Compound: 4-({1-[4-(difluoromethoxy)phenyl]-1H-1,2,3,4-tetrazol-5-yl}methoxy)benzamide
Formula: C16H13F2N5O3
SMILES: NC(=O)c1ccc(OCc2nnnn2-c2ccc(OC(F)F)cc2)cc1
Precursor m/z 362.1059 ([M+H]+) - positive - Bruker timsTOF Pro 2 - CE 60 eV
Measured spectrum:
75.0227=24% <C6H3+>
77.0387=24% <C6H5+>
78.0340=6%
93.0334=24% <C6H5O+>
95.0295=20% <C6H4F+>
95.0498=6%
103.0179=47% <C7H3O+>
119.0613=24%
120.0458=23%
121.0288=36% <C7H5O2+>
147.0561=100%
197.0528=6%
Collision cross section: 192.5
